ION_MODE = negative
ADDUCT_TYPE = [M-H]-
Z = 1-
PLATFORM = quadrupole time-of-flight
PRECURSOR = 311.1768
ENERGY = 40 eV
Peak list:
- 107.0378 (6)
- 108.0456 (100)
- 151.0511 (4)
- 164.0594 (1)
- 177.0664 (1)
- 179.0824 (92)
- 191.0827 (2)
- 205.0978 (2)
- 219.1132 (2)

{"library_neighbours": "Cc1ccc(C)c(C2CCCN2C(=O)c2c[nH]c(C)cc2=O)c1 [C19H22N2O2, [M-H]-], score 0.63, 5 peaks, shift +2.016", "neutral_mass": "312.1838", "candidate_formulas": "C10H26FN6O2P (+0.6 ppm), C19H24N2O2 (+1.0 ppm), C9H22F2N8O2 (+2.2 ppm), C15H20N8 (+9.6 ppm); 26 CHNOPSFCl formulas within 10 ppm", "formula": "C19H24N2O2", "smiles": "CCC(Cc1ccccc1)N(CC)C(=O)c1c[nH]c(C)cc1=O", "name": "N-ethyl-6-methyl-4-oxo-N-(1-phenylbutan-2-yl)-1,4-dihydropyridine-3-carboxamide"}
